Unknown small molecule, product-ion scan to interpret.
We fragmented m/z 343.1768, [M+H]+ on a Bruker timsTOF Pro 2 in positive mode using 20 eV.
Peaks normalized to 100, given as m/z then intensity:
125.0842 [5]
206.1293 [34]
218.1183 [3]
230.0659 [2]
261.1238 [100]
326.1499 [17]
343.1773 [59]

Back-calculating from [M+H]+, 343.1768 - 1.0073 yields a neutral mass of 342.1695 Da.
Exam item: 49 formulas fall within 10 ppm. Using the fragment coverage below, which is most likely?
C18H22N4O3 +1.0 ppm, 100%
C11H22N10OS -1.0 ppm, 99%
C10H26N6O5S +2.9 ppm, 99%
C16H21F3N4O +8.1 ppm, 100%
Fragment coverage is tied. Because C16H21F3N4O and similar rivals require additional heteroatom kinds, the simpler C18H22N4O3 is chosen (+1.0 ppm; RDBE 10).
Product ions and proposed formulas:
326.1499 C18H20N3O3+, loss of ammonia (H3N)
261.1238 C14H17N2O3+, loss of C4H6N2
218.1183 C13H16NO2+, loss of C5H7N3O
206.1293 C11H16N3O+, loss of C7H7NO2
Bond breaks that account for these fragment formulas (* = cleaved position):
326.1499 *C(=O)c1ccc(OCC(=O)N2CCCC2Cn2cc(C)cn2)cc1
261.1238 *CC1CCCN1C(=O)COc1ccc(C(N)=O)cc1
218.1183 *CC1CCCN1C(=O)COc1ccc(*)cc1
206.1293 *CC(=O)N1CCCC1Cn1cc(C)cn1
ID: Cc1cnn(CC2CCCN2C(=O)COc2ccc(C(N)=O)cc2)c1  FORMULA: C18H22N4O3
